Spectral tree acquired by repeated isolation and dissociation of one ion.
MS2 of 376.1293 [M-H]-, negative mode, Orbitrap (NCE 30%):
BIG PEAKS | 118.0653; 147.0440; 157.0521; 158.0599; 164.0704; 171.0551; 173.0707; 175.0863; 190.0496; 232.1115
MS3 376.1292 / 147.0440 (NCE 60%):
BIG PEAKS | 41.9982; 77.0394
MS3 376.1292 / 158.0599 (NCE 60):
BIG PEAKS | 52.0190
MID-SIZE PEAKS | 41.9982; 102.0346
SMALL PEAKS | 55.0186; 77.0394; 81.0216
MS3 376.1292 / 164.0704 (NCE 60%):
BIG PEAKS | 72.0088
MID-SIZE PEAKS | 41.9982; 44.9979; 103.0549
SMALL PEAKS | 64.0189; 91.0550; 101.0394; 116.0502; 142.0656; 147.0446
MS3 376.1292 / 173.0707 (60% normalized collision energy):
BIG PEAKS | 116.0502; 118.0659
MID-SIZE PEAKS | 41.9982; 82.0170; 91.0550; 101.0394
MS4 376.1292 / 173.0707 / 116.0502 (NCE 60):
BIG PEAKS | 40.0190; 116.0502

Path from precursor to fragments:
C21H18N3O4-, minus C11H10N2O3 gives C10H8NO-
C21H18N3O4-, minus C12H8N2O2 gives C9H10NO2-
C21H18N3O4-, minus C11H9NO3 gives C10H9N2O-, minus C2H3NO gives C8H6N-
- Give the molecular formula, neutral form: C21H19N3O4
- What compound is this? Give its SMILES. O=C(Cn1nc(-c2ccccc2)ccc1=O)NC(Cc1ccccc1)C(=O)O
